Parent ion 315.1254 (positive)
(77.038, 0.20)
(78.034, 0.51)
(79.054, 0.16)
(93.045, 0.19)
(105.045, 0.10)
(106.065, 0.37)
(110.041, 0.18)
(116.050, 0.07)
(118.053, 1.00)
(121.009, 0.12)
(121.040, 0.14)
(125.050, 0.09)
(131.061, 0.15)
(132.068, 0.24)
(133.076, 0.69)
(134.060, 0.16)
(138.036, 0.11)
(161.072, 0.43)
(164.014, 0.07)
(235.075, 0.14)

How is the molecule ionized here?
[M+H]+
Determine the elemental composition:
C16H15FN4O2
Class-specific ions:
77.038 = phenyl
Functional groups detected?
amide; benzene ring; pyridine; aryl fluoride
Structure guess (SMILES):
n1cc(C(=O)Nc2cc(C(N)=O)ccc2F)ccc1NC1CC1
MS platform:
Bruker timsTOF Pro 2
Collision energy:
60 eV
CCS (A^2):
171.4
